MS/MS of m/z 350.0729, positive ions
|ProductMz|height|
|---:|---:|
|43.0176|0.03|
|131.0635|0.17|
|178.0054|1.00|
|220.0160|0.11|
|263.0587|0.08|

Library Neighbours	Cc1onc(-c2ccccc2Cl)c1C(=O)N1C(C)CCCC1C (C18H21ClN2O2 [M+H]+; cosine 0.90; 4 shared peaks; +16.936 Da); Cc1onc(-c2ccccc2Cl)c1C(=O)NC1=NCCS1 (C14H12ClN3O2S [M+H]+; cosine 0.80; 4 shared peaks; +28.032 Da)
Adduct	[M+H]+
Formula	C16H16ClN3O2S
Precursor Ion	C16H17ClN3O2S+
Fragments	220.0160 C11H7ClNO2+; 178.0054 C9H5ClNO+; 131.0635 C5H11N2S+
Groups	amide, thioether, benzene ring, aryl chloride
Smiles	CCSC1=NCCN1C(=O)c1c(-c2ccccc2Cl)noc1C
Instrument	Orbitrap ID-X
Collision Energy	NCE 30%
